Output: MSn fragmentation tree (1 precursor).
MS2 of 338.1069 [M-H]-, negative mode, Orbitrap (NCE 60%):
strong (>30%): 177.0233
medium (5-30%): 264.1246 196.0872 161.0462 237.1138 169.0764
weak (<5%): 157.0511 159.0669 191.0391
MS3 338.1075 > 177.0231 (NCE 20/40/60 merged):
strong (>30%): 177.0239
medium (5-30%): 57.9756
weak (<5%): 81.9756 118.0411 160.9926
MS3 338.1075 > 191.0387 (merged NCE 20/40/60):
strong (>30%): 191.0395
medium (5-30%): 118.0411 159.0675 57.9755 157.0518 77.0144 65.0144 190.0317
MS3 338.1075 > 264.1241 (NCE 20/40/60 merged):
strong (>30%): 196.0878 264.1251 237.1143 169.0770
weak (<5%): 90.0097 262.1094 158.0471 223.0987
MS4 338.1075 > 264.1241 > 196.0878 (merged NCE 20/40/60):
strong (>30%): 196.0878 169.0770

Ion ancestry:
C17H16N5OS- -(C10H11NO)-> C7H5N4S-
C17H16N5OS- -(C9H9NO)-> C8H7N4S-
formula: C17H17N5OS
smiles: Cc1ccc(C)c(NC(=O)CSc2ncnc3nc(C)ncc23)c1
